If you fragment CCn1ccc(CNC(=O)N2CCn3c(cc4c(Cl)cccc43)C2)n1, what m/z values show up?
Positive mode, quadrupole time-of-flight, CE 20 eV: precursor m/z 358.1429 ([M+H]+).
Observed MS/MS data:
109.0768 (100)(C6H9N2+) 152.0826 (81)(C7H10N3O+) 190.0428 (8)(C11H9ClN+) 207.0689 (90)(C11H12ClN2+) 233.0482 (9)(C12H10ClN2O+) 315.1380 (32) 341.1168 (7)(C18H18ClN4O+) 358.1441 (45)(C18H21ClN5O+)
Ion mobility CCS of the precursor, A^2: 185.2
